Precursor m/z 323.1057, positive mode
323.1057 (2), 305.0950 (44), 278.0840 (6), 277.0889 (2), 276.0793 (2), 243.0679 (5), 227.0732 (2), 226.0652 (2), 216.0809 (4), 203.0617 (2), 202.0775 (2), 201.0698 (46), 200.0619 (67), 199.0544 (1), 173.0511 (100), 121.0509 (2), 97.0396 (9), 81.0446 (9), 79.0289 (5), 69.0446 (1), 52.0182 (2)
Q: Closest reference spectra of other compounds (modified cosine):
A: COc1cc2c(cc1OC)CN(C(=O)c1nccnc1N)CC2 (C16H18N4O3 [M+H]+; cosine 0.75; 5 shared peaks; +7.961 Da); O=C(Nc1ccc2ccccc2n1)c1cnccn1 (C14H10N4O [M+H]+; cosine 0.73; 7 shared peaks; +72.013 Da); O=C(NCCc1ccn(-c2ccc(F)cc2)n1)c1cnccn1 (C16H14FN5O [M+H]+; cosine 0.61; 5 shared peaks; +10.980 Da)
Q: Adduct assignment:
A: [M+H]+
Q: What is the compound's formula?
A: C16H11FN6O
Q: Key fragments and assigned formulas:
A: 305.0950 C16H10FN6+; 243.0679 C12H8FN4O+; 200.0619 C11H7FN3+; 81.0446 C4H5N2+; 79.0289 C4H3N2+
Q: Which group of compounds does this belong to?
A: Diazanaphthalenes / Benzodiazines
Q: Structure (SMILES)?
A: O=C(NNc1nc2cc(F)ccc2n2cccc12)c1cnccn1
Q: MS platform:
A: Orbitrap ID-X
Q: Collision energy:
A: NCE 45%
